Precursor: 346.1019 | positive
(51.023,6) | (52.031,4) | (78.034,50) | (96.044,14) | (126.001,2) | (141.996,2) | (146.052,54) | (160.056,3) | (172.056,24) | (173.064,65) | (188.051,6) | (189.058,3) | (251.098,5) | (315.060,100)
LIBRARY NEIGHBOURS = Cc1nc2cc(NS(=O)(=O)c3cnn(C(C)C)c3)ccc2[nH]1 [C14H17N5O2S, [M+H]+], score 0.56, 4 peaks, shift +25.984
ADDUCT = [M+H]+
NEUTRAL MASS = 345.0947
FORMULA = C17H16FN3O2S
CLASS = Substituted pyrroles
GROUPS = secondary amine, benzene ring, pyridine, aryl fluoride
SMILES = CNCc1cc(-c2ccccc2F)n(S(=O)(=O)c2cccnc2)c1
NAME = Vonoprazan
INSTRUMENT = Orbitrap ID-X
COLLISION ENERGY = NCE 15/20/60 merged
